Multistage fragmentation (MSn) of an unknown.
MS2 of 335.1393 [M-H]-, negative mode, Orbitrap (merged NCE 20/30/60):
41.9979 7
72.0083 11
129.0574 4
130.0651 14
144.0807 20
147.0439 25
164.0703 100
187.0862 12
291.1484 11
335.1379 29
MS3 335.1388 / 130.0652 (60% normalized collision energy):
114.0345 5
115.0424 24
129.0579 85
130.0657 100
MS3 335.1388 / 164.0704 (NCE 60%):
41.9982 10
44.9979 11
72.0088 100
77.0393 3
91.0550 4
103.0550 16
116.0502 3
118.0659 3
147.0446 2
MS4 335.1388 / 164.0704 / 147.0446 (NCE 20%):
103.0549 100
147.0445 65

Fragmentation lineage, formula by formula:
C20H19N2O3-, minus C11H11NO3 gives C9H8N-
Question: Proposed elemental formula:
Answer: C20H20N2O3
Question: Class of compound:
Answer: Carboxylic acids and derivatives / Amino acids, peptides, and analogues
Question: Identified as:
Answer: EiM08-12773
Question: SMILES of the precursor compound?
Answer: C(=O)(O)C(Cc1ccccc1)NC(=O)Cn1c(C)cc2ccccc21
